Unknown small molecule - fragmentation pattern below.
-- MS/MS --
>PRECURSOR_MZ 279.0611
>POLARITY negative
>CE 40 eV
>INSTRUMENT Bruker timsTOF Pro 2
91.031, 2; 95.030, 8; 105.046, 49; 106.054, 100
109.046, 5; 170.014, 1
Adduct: [M-H]-
Formula: C13H13FN2O2S
Name: 1-(3-fluorophenyl)-N-(3-methylpyridin-2-yl)methanesulfonamide
Smiles: Cc1cccnc1NS(=O)(=O)Cc1cccc(F)c1
